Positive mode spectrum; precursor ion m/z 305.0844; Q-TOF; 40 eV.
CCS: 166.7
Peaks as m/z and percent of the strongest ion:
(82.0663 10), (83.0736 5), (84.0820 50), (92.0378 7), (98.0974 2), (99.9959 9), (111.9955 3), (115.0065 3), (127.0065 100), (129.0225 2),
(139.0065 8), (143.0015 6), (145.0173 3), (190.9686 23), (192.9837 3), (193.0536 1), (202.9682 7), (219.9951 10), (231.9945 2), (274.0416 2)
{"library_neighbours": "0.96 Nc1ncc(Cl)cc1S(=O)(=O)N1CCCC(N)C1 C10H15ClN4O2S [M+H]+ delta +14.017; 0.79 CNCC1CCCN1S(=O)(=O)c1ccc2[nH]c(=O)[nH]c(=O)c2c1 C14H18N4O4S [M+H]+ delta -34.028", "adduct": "[M+H]+", "neutral_mass": "304.0761", "formula": "C11H17ClN4O2S", "fragments": "219.9951 C6H7ClN3O2S+, 202.9682 C6H4ClN2O2S+, 190.9686 C5H4ClN2O2S+, 127.0065 C5H4ClN2+, 111.9955 C5H3ClN+, 84.0820 C5H10N+, 83.0736 C5H9N+, 82.0663 C5H8N+", "diagnostic_ions": "84.0820 = tetrahydropyridinium (piperidine type)", "rdbe": "5", "smiles": "CNC1CCCN(S(=O)(=O)c2cc(Cl)cnc2N)C1"}
